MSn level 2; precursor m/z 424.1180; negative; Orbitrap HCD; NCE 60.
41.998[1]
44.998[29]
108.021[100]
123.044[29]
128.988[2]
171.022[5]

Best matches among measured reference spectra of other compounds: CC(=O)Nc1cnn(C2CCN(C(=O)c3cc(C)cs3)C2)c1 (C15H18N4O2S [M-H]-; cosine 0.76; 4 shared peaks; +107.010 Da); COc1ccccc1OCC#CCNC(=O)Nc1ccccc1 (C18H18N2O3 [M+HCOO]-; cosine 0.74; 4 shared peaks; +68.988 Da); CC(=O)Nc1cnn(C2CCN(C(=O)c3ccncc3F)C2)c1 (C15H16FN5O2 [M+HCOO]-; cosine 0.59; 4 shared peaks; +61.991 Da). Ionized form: [M+HCOO]-. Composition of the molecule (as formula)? C17H21N3O5S. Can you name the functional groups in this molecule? lactam; methoxy; sulfonamide; benzene ring. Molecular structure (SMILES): COc1ccccc1OCCNS(=O)(=O)c1cc2n(c1)CCCNC2=O.
